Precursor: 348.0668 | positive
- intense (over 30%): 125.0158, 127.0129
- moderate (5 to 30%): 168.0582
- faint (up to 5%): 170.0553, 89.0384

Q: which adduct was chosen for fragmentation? [M+H]+. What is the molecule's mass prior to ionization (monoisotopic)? 347.0592. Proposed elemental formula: C17H15Cl2N3O. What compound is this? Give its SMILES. CN(Cc1ccc(Cl)cc1)Cc1nnc(-c2ccc(Cl)cc2)o1. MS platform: Bruker timsTOF Pro 2. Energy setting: 40 eV. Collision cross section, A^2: 186.8.
